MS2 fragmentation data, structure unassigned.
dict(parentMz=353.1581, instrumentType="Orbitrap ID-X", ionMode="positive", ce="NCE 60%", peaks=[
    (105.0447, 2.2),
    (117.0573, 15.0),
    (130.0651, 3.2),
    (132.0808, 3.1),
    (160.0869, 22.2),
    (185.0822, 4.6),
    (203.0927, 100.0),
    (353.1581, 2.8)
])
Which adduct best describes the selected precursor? [M+H]+. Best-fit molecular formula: C17H19F3N4O. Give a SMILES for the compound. Cn1nc(-c2cccnc2)cc1C(=O)NC1(C(F)(F)F)CCCCC1.
